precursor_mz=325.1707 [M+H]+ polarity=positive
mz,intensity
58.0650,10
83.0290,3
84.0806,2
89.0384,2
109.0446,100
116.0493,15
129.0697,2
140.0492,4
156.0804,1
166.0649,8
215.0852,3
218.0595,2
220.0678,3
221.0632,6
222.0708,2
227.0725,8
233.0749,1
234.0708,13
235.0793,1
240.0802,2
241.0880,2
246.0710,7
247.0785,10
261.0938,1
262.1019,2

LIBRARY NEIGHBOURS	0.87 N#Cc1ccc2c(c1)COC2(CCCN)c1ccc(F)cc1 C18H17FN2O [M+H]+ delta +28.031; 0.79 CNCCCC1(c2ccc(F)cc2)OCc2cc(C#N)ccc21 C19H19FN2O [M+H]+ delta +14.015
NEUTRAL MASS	324.1638
CANDIDATE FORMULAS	C12H25FN4O3S (+0.9 ppm), C20H21FN2O (-1.1 ppm), C15H24N4O2S (+4.4 ppm); 17 CHNOPSFCl formulas within 5 ppm
FORMULA	C20H21FN2O
FRAGMENTS	234.0708 C16H9FN+, 116.0493 C8H6N+, 109.0446 C7H6F+
CLASS	Benzenoids > Benzene and substituted derivatives > Phenylbutylamines
NAME	Escitalopram
SMILES	CN(C)CCCC1(c2ccc(F)cc2)OCc2cc(C#N)ccc21
INSTRUMENT	Orbitrap ID-X
COLLISION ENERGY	NCE 60
